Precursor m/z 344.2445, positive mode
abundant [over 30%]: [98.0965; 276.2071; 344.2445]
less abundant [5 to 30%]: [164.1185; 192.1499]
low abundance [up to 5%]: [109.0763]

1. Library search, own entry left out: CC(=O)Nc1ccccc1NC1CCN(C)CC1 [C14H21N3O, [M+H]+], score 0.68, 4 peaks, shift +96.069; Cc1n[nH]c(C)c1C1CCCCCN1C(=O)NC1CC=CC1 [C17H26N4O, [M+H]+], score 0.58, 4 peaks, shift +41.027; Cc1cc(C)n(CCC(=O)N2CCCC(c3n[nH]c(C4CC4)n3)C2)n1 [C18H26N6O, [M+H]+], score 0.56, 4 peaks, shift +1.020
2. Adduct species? [M+H]+
3. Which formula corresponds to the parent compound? C19H29N5O
4. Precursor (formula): C19H30N5O+
5. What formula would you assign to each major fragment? 276.2071 C16H26N3O+; 192.1499 C11H18N3+; 164.1185 C9H14N3+; 98.0965 C6H12N+
6. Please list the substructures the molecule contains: tertiary amine, piperidine, imidazole, pyrazole
7. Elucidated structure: CCn1nccc1C1OCCCC1CN1CCC(n2ccnc2)CC1
8. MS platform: Bruker timsTOF Pro 2
9. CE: 20 eV
10. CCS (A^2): 176.7
